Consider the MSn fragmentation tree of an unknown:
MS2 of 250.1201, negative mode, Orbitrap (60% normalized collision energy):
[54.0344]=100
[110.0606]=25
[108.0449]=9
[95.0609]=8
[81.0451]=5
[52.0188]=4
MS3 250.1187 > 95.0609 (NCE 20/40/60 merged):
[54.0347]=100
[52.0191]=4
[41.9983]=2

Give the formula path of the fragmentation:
C12H16N3O3- -(C7H9NO3)-> C5H7N2-
Note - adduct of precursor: [M-H]-
State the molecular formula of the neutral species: C12H17N3O3
Suggested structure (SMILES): Cc1cc(C(=O)N2CCCCC2C(=O)O)n(C)n1
